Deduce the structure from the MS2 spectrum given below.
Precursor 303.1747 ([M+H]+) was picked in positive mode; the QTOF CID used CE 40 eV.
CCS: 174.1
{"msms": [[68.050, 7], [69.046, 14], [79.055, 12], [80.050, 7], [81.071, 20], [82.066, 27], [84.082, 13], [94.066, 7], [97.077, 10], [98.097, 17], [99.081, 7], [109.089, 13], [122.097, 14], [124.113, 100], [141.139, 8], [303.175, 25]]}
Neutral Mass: 302.1664
Precursor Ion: C14H27N2O3S+
Fragments: 124.113 C8H14N+; 122.097 C8H12N+; 109.089 C7H11N+; 98.097 C6H12N+; 84.082 C5H10N+; 82.066 C5H8N+; 81.071 C6H9+; 79.055 C6H7+
Formula: C14H26N2O3S
Rdbe: 3
Groups: tertiary amine, sulfonamide, pyrrolidine
Smiles: CC1CN(C2CC2)CC1NS(=O)(=O)CC1CCOCC1
Name: N-(1-cyclopropyl-4-methylpyrrolidin-3-yl)-1-(oxan-4-yl)methanesulfonamide
